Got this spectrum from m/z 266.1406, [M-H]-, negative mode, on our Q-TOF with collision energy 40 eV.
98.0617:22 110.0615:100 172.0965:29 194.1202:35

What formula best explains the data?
C14H21NO4
Determine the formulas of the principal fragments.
194.1202 C11H16NO2-; 172.0965 C8H14NO3-; 110.0615 C6H8NO-; 98.0617 C5H8NO-
Rings/DBs:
5
Can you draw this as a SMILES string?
O=C(C1CC=CC1)N(CCC(=O)O)CC1CCCO1
Which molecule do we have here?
3-[1-(cyclopent-3-en-1-yl)-N-[(oxolan-2-yl)methyl]formamido]propanoic acid
